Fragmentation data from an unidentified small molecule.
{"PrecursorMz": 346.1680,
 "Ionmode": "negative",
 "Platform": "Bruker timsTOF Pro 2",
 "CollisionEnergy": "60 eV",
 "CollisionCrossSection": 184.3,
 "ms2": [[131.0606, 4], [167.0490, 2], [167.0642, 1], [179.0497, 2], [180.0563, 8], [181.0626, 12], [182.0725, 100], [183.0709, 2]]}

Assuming [M-H]-, what neutral mass results? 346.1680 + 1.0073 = 347.1753 Da.
Mass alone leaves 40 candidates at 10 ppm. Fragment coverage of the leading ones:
C17H22FN5O2 -1.4 ppm, 100%
C20H21N5O +1.9 ppm, 99%
C18H26N3O2P -2.8 ppm, 100%
C17H25N5OS -7.8 ppm, 100%
Rather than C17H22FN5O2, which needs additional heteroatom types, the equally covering C20H21N5O is selected (+1.9 ppm, RDBE 13).
Fragment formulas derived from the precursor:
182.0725 C11H8N3-, loss of C9H12N2O
180.0563 C11H6N3-, loss of C9H14N2O
131.0606 C8H7N2-, loss of C12H13N3O
Fragmentation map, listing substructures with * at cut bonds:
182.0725 *Nc1c(C#N)cnc2ccc(C)cc12
180.0563 *Nc1c(C#N)cnc2ccc(C)cc12
We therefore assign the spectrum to n1(C)ccnc1C1OCCC1CNc1c(C#N)cnc2ccc(C)cc12, a compound of formula C20H21N5O.
